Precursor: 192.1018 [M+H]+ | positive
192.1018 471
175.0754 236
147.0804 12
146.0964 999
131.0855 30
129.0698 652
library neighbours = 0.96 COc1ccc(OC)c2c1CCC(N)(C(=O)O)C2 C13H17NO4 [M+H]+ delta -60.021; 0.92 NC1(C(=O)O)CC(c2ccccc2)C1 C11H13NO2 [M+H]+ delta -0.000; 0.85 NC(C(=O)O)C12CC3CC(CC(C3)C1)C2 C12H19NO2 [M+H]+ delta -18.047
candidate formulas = C11H13NO2 (-0.6 ppm), C6H14ClN5 (+3.9 ppm)
formula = C11H13NO2
smiles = NC1(C(=O)O)CCc2ccccc2C1
name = 2-Aminotetralin-2-carboxylic acid
instrument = Orbitrap ID-X
collision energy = NCE 15
